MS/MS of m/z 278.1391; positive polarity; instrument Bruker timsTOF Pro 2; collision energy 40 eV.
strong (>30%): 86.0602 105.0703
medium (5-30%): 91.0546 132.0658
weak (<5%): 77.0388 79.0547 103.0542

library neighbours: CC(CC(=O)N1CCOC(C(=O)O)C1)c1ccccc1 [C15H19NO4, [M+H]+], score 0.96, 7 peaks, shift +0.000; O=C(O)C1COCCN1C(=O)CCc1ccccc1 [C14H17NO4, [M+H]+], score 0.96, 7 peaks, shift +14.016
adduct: [M+H]+
neutral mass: 277.1314
formula: C15H19NO4
precursor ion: C15H20NO4+
diagnostic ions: 91.0546 = benzyl/tropylium; 77.0388 = phenyl
groups: carboxylic acid, amide, benzene ring, morpholine
smiles: C1OCCN(C(=O)CC(C)c2ccccc2)C1C(=O)O
